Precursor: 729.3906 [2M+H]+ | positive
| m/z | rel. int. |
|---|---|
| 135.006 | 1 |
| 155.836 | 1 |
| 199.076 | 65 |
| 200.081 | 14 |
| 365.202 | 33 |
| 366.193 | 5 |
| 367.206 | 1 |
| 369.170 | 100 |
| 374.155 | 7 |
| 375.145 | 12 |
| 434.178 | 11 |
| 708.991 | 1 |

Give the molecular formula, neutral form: C21H24N4O2
Write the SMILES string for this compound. Cc1oc(-c2ccccc2)c(C(=O)N2CCN(c3cnn(C)c3)CC2)c1C
Instrument: Bruker timsTOF Pro 2
Collision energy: 20/40/60 eV combined
Collision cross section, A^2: 270.9
